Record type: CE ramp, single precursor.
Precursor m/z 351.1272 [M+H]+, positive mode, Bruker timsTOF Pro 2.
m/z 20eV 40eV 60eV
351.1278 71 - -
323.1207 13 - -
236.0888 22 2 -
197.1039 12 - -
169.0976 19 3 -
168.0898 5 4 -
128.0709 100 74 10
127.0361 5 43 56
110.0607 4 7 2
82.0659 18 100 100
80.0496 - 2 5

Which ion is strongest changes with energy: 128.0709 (C6H10NO2+) at the low end, 82.0659 (C5H8N+) at the high end.
fragments	236.0888 C13H12F2NO+, 197.1039 C8H13N4O2+, 128.0709 C6H10NO2+, 127.0361 C7H5F2+, 82.0659 C5H8N+
formula	C16H16F2N4O3
smiles	O=C(Cc1cccc(F)c1F)NC1CC(C(=O)O)CC1n1ccnn1
name	(3R,4S)-3-[2-(2,3-difluorophenyl)acetamido]-4-(1H-1,2,3-triazol-1-yl)cyclopentane-1-carboxylic acid
